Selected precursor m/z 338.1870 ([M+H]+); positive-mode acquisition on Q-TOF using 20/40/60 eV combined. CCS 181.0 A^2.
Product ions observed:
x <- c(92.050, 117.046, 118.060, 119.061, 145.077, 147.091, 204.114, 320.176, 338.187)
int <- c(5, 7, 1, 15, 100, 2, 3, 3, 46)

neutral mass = 337.1790
formula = C20H23N3O2
groups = alcohol, methoxy, tertiary amine, benzene ring, pyridine, pyrrolidine, imidazole
smiles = COc1cccc(C2CC(O)CN2Cc2cn3c(C)cccc3n2)c1
